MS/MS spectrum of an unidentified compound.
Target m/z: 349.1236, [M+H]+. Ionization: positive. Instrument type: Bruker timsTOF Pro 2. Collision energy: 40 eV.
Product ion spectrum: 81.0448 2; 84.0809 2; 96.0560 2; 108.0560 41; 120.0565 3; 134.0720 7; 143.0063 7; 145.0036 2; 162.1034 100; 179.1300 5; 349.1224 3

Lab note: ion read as [M+H]+, so M = 349.1236 - 1.0073 = 348.1163 Da.
Neutral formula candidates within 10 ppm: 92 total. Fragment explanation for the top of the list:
C15H17FN6OS -1.5 ppm, 100%
C17H18ClFN4O +2.9 ppm, 100%
C10H20N8O2S2 +3.6 ppm, 100%
Fragment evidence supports C17H18ClFN4O and C10H20N8O2S2 equally; accepted formula C17H18ClFN4O at +2.9 ppm with RDBE 10.
Interpreting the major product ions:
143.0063 C7H5ClF+, loss of C10H14N4O
108.0560 C5H6N3+, loss of C12H13ClFNO
Taken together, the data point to O=C(Cc1ccc(F)cc1Cl)NCC1CCCN1c1cccnn1 (C17H18ClFN4O).
